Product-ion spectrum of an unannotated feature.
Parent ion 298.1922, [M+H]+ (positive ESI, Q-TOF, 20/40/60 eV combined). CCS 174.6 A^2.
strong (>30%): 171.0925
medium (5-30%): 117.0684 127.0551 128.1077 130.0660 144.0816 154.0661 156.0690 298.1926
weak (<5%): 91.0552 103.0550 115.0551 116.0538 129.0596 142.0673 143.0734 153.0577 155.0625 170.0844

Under [M+H]+, neutral M equals 298.1922 - 1.0073 = 297.1849 Da.
Exam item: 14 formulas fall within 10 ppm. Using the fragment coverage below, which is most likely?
C18H23N3O +2.7 ppm, 94%
C8H21F2N9O +4.1 ppm, 83%
C10H27N5O3S +4.9 ppm, 68%
The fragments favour C18H23N3O (+2.7 ppm; RDBE 9).
Explaining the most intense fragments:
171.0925 C11H11N2+, loss of C7H13NO
156.0690 C10H8N2+, loss of C8H16NO
155.0625 C10H7N2+, loss of C8H17NO
154.0661 C11H8N+, loss of C7H16N2O
128.1077 C7H14NO+, loss of C11H10N2
Likely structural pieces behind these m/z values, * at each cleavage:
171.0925 *Cc1cn[nH]c1-c1cccc(C)c1
156.0690 *c1cn[nH]c1-c1cccc(C)c1
155.0625 *c1cn[nH]c1-c1cccc(C)c1
128.1077 *N1CC(C2CCOC2)C1
Formula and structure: C18H23N3O; Cc1cccc(-c2[nH]ncc2CN2CC(C3CCOC3)C2)c1
